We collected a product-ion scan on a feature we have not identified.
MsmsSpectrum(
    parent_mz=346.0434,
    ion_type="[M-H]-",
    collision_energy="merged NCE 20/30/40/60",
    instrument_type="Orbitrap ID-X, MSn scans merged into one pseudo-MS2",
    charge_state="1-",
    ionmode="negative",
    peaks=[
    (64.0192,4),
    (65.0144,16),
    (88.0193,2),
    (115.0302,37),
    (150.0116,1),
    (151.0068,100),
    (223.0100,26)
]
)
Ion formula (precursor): C16H13ClN3O2S-
What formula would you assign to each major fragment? 223.0100 C10H8ClN2S-
What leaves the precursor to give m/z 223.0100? C6H5NO2
Formula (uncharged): C16H14ClN3O2S
Calc. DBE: 11
Enter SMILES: O=C(Cc1csc(Nc2cccc(Cl)c2)n1)NCc1ccco1
